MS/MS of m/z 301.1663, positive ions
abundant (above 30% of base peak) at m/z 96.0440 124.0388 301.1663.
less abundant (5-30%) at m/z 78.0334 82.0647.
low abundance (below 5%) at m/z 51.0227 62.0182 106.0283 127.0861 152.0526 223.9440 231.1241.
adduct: [M+H]+
neutral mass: 300.1586
formula: C16H20N4O2
precursor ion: C16H21N4O2+
fragments: 96.0440 C5H6NO+, 82.0647 C5H8N+, 78.0334 C5H4N+
smiles: CC(C)c1nnc(C2CCN(C(=O)c3ccccn3)CC2)o1
instrument: Orbitrap ID-X
collision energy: merged NCE 20/45/60
